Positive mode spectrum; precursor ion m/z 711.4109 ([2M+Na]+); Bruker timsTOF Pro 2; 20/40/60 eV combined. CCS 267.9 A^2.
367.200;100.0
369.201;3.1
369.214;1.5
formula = C20H28N2O3
fragments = 367.200 C20H28N2NaO3+
rdbe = 8
